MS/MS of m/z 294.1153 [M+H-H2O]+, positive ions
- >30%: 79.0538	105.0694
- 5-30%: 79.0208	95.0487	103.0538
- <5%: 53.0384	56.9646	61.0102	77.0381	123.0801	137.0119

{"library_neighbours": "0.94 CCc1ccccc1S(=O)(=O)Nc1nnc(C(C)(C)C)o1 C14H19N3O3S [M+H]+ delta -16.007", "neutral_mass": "311.1191", "formula": "C15H21NO4S", "smiles": "Cc1ccc(C)c(S(=O)(=O)N2CCCC2CCC(=O)O)c1", "instrument": "Orbitrap ID-X", "collision_energy": "60% (normalized)"}
